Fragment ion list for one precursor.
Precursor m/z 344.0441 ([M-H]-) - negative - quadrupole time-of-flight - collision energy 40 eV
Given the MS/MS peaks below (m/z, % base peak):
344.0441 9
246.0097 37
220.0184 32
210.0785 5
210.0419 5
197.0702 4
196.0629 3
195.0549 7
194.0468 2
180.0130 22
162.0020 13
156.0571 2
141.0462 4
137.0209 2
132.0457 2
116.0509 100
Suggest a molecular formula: C12H10F3N5O2S
Structure, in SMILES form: S(=O)(=O)(Nc1ncn(CC(F)(F)F)n1)c1cc(C#N)ccc1C
